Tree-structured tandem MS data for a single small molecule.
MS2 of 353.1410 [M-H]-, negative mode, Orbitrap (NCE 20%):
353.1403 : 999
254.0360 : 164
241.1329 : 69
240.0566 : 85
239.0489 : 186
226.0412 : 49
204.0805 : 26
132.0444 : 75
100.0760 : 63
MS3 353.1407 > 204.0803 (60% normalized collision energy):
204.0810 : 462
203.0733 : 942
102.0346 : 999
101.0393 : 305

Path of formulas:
C21H22ClN2O- -(C6H12ClNO)-> C15H10N-
Q: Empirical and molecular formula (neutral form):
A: C21H23ClN2O
Q: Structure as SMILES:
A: c1[nH]c2ccccc2c1C(CNC(=O)CC(C)C)c1ccccc1Cl
